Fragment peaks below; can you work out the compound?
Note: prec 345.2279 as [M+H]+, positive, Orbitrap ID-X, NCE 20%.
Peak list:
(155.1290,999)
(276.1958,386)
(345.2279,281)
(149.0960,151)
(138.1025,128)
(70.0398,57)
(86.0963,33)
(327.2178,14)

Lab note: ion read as [M+H]+, so M = 345.2279 - 1.0073 = 344.2206 Da.
With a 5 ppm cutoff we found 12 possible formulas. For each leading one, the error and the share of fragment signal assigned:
C14H29ClN8 +0.7 ppm, 99%
C19H28N4O2 -1.8 ppm, 100%
C12H25FN10O +2.7 ppm, 78%
C12H28N10S -3.7 ppm, 91%
m/z 327.2178 unexplained by C14H29ClN8; explained by C19H28N4O2 as C19H27N4O+.
Best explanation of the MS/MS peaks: C19H28N4O2 (-1.8 ppm, RDBE 8).
Major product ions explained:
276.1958 C17H26NO2+, loss of C2H3N3
155.1290 C7H15N4+, loss of C12H14O2
149.0960 C10H13O+, loss of C9H16N4O
138.1025 C7H12N3+, loss of C12H17NO2
70.0398 C2H4N3+, loss of C17H25NO2
The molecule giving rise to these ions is CCCOc1ccc(CCC(=O)NC(Cn2nccn2)C(C)C)cc1 (C19H28N4O2).
